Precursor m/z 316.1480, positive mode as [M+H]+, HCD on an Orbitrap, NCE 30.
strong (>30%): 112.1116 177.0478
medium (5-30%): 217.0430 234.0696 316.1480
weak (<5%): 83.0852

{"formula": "C17H21N3OS", "fragments": "234.0696 C11H12N3OS+; 177.0478 C9H9N2S+; 112.1116 C7H14N+", "rdbe": "9", "groups": "amide; secondary amine; benzene ring; thiazole", "smiles": "O=C(CNC1CCCCC1)Nc1nc(-c2ccccc2)cs1"}
